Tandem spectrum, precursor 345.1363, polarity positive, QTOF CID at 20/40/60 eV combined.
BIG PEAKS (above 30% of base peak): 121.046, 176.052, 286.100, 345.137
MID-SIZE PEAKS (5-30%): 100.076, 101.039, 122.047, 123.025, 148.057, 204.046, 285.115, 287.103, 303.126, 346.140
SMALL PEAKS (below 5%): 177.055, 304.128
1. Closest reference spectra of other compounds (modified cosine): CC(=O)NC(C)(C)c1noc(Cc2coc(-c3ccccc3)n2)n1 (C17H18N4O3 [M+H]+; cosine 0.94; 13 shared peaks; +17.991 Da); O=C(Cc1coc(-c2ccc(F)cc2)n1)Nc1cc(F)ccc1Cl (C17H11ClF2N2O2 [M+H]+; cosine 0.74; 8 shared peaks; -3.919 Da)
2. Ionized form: [M+H]+
3. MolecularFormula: C17H17FN4O3
4. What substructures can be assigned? amide; benzene ring; aryl fluoride
5. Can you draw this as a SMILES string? CC(=O)NC(C)(C)c1noc(Cc2coc(-c3ccc(F)cc3)n2)n1
